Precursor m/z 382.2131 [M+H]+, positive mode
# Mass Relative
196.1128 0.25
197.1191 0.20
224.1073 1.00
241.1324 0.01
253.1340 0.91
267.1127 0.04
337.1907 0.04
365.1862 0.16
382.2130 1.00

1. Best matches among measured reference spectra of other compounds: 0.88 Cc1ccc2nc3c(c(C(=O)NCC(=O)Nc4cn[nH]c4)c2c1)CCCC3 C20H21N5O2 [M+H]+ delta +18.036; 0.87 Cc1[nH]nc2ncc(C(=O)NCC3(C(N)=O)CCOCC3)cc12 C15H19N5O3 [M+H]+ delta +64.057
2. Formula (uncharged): C22H27N3O3
3. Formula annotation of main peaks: 365.1862 C22H25N2O3+; 267.1127 C16H15N2O2+; 253.1340 C16H17N2O+; 224.1073 C15H14NO+; 196.1128 C14H14N+
4. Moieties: amide; benzene ring; pyridine
5. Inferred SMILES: Cc1ccc2nc3c(c(C(=O)NCC4(C(N)=O)CCOCC4)c2c1)CCCC3
6. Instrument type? Bruker timsTOF Pro 2
7. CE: 40 eV
8. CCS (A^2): 196.0
